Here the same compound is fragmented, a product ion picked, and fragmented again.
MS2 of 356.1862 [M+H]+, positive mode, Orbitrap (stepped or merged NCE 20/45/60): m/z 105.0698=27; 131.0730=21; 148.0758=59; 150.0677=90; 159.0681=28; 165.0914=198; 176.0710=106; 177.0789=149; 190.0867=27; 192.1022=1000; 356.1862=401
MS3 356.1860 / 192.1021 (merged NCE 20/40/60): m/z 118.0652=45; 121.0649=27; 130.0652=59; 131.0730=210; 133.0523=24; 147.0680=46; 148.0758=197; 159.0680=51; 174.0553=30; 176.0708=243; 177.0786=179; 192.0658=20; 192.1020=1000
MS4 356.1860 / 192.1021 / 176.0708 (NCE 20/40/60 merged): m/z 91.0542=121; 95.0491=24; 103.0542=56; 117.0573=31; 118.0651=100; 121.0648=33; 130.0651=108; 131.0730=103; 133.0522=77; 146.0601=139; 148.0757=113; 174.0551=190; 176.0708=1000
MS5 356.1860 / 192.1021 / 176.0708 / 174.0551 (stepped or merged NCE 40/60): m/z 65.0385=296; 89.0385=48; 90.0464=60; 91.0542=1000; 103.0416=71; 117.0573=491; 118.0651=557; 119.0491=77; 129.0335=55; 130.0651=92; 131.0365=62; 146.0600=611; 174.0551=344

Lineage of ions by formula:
C21H26NO4+, minus C10H12O2 gives C11H14NO2+, minus CH4 gives C10H10NO2+, minus H2 gives C10H8NO2+
formula	C21H25NO4
smiles	COc1cc2c(cc1OC)C1Cc3ccc(OC)c(OC)c3CN1CC2
name	Rotundine
reported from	Corydalis cava, Stephania venosa, among others
